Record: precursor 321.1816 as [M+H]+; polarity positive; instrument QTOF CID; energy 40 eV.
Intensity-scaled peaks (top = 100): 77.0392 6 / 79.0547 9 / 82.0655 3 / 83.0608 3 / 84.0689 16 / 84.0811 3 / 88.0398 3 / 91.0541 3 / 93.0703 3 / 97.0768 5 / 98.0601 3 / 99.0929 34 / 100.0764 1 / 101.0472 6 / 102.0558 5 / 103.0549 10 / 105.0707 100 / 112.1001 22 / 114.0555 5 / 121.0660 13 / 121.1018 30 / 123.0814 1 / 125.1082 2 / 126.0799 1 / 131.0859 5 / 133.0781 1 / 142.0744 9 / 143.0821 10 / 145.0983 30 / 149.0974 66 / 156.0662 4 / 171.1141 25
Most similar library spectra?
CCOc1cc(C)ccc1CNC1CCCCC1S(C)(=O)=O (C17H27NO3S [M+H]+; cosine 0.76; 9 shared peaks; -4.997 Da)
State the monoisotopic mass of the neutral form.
320.1736
Which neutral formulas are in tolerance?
C18H20N6 (-1.9 ppm), C17H24N2O4 (+2.2 ppm), C12H24F4N2O3 (+6.3 ppm), C7H23ClF2N10 (-6.4 ppm), C12H22F2N6O2 (-9.1 ppm); 27 CHNOPSFCl formulas within 10 ppm
Write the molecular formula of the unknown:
C17H24N2O4
Top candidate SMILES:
Cc1ccc(C)c(OC(C)C(=O)N2CCN(CC(=O)O)CC2)c1
Structure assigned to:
2-{4-[2-(2,5-dimethylphenoxy)propanoyl]piperazin-1-yl}acetic acid
